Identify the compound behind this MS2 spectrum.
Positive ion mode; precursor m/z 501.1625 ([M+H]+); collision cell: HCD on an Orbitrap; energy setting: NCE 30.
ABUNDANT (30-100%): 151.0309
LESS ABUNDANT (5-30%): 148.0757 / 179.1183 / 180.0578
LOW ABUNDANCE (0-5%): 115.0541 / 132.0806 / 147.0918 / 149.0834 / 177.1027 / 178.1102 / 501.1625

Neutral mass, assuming [M+H]+: 501.1625 - 1.0073 = 500.1552 Da.
Accurate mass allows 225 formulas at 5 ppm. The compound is C26H29ClN2O4S (+3.1 ppm, 13 rings plus double bonds).
The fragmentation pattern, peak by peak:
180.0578 C10H11ClN+, loss of C16H19NO4S
179.1183 C10H15N2O+, loss of C16H15ClO3S
178.1102 C10H14N2O+, loss of C16H16ClO3S
151.0309 C9H8Cl+, loss of C17H22N2O4S
148.0757 C9H10NO+, loss of C17H20ClNO3S
132.0806 C9H10N+, loss of C17H20ClNO4S
Suggested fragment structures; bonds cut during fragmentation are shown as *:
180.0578 *N(C)CC=Cc1ccc(Cl)cc1
179.1183 *N(C)Cc1ccccc1N(*)CCO
178.1102 *N(C)Cc1ccccc1N(*)CCO
151.0309 *CC=Cc1ccc(Cl)cc1
What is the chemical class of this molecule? Benzene and substituted derivatives / Sulfanilides
Hit: kn-93, C26H29ClN2O4S, COc1ccc(S(=O)(=O)N(CCO)c2ccccc2CN(C)CC=Cc2ccc(Cl)cc2)cc1
